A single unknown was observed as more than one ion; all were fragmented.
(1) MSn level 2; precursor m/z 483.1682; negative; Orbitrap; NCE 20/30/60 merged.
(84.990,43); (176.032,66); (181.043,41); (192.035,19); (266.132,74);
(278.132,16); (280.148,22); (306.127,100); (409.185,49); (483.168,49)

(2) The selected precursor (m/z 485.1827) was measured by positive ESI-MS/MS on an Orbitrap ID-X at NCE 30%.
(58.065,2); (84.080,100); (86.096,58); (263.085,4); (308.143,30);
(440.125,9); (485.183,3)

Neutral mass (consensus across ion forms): 484.1755 from 483.1682 as [M-H]-; 484.1754 from 485.1827 as [M+H]+
{"formula": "C22H27F3N4O3S", "fragments": "from the [M+H]+ precursor, 440.125 C20H21F3N3O3S+; 308.143 C15H22N3O2S+; 263.085 C13H15N2O2S+; 86.096 C5H12N+; 84.080 C5H10N+", "smiles": "CN(C)CCCn1c2c(c(SCC(=O)Nc3ccc(OC(F)(F)F)cc3)nc1=O)CCCC2"}
